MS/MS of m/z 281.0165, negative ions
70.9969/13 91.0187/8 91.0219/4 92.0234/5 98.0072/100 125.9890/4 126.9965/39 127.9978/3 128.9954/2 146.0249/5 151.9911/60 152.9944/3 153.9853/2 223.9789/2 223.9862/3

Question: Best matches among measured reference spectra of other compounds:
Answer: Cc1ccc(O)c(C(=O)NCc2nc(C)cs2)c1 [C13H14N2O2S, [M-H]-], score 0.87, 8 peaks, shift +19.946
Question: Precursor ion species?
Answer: [M-H]-
Question: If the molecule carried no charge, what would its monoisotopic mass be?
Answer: 282.0230
Question: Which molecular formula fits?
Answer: C12H11ClN2O2S
Question: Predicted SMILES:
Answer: Cc1csc(CNC(=O)c2cc(Cl)ccc2O)n1
Question: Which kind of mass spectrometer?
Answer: Bruker timsTOF Pro 2
Question: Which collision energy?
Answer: 60 eV
Question: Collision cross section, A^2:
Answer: 163.8
